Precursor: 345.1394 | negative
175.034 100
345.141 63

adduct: [M-H]-
neutral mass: 346.1463
formula: C17H22N4O2S
rdbe: 9
smiles: C(CN1CCOC(C)C1)NC(=O)Nc1csnc1-c1ccccc1
instrument: Bruker timsTOF Pro 2
collision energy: 20/40/60 eV combined
ccs: 204.5
